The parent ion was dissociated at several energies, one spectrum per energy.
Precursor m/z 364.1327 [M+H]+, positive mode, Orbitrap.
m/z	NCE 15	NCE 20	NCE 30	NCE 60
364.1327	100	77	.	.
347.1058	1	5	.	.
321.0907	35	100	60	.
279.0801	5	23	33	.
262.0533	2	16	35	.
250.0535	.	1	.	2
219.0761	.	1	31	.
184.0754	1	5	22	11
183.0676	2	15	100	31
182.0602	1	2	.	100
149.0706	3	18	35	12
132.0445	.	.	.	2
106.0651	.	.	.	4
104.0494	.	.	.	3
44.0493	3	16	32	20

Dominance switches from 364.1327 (C17H22N3O4S+) to 182.0602 (C12H8NO+) across the collision energy range.
FRAGMENTS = 321.0907 C15H17N2O4S+, 279.0801 C13H15N2O3S+, 262.0533 C13H12NO3S+, 184.0754 C12H10NO+, 182.0602 C12H8NO+, 149.0706 C8H9N2O+, 44.0493 C2H6N+
FORMULA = C17H21N3O4S
SMILES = NC(C)CC(=O)NCc1cccnc1Oc1cccc(S(C)(=O)=O)c1
